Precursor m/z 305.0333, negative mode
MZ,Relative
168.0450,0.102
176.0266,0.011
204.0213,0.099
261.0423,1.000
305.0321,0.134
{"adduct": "[M-H]-", "formula": "C14H11ClN2O4", "precursor_ion": "C14H10ClN2O4-", "fragments": "204.0213 C11H7ClNO-; 168.0450 C11H6NO-", "class": "Organic acids and derivatives > Carboxylic acids and derivatives > Amino acids, peptides, and analogues", "smiles": "OC(=O)CNC(=O)c1ncc(-c2cccc(Cl)c2)cc1O", "name": "Vadadustat", "instrument": "Orbitrap ID-X", "collision_energy": "NCE 15/20/60 merged"}
